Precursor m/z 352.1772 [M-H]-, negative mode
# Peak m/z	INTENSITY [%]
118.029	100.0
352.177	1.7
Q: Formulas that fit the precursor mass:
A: C19H23N5O2 (-2.0 ppm), C16H29F2NO3S (+2.4 ppm), C16H32FNO2S2 (-3.9 ppm), C12H28N5O5P (+4.7 ppm), C11H24FN7O5 (+6.2 ppm); 32 CHNOPSFCl formulas within 10 ppm
Q: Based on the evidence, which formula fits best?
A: C19H23N5O2
Q: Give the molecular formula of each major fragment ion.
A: 118.029 C7H4NO-
Q: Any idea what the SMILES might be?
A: c1(C#N)cccc(OCCN2CC(OC)CC2c2nc(C3CC3)n[nH]2)c1
Q: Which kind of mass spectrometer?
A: Bruker timsTOF Pro 2
Q: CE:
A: 20 eV
Q: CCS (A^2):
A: 200.9
